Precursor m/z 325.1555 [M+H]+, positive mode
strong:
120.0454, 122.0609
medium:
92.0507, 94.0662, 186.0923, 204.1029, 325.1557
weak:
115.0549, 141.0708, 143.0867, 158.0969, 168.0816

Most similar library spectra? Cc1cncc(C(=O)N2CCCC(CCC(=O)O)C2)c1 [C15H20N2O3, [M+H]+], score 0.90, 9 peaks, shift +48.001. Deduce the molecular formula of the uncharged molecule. C19H20N2O3. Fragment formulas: 186.0923 C12H12NO+; 122.0609 C7H8NO+; 120.0454 C7H6NO+; 94.0662 C6H8N+; 92.0507 C6H6N+. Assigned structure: C1CN(C(=O)c2ccc(C)nc2)CCC1c1ccccc1C(=O)O. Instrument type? Bruker timsTOF Pro 2. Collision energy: 40 eV. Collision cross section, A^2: 183.8.
